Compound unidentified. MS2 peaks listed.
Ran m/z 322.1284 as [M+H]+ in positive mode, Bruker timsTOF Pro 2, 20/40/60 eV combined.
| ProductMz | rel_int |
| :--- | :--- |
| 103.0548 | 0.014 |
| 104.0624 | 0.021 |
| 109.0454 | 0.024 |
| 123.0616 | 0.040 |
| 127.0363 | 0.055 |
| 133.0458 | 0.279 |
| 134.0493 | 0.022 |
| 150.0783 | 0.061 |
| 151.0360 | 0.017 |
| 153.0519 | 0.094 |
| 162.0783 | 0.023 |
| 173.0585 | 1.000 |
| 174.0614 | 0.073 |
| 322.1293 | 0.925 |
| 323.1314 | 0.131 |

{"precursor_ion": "C15H15F3N5+", "formula": "C15H14F3N5", "groups": "benzene ring; imidazole; pyrimidine; trifluoromethyl", "smiles": "Cc1cc(C(F)(F)F)ccc1CNc1ncnc2c1ncn2C"}
